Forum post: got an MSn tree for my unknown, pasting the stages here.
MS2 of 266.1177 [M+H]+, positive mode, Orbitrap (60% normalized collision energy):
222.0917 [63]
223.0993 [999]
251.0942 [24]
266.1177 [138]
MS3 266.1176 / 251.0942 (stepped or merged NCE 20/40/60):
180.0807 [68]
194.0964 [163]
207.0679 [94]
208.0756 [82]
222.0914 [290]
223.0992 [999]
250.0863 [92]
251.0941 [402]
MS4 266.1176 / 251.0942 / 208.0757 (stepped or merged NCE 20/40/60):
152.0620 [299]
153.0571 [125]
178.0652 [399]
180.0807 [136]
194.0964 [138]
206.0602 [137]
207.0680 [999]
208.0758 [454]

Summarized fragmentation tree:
C17H16NO2+, minus CH3 gives C16H13NO2+, minus C2H3O gives C14H10NO+
What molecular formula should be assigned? C17H15NO2
Any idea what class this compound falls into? Quinolines and derivatives / Phenylquinolines
Inferred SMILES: COc1ccc2c(-c3ccc(O)c(C)c3)ccnc2c1
